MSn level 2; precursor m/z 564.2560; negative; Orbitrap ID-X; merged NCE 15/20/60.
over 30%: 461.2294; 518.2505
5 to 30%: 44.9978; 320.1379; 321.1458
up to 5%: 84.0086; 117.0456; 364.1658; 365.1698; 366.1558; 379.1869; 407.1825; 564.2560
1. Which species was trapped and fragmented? [M+HCOO]-
2. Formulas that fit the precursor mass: C24H37ClF3N5O2 (-1.9 ppm), C23H37N9OS2 (+3.0 ppm), C27H33N7O4 (-3.1 ppm); 106 CHNOPSFCl formulas within 5 ppm
3. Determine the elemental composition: C27H33N7O4
4. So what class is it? N-phenylureas
5. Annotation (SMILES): CNC(=O)Nc1ccc(-c2nc(N3CC4CCC(C3)O4)c3cnn(C4CCC5(CC4)OCCO5)c3n2)cc1
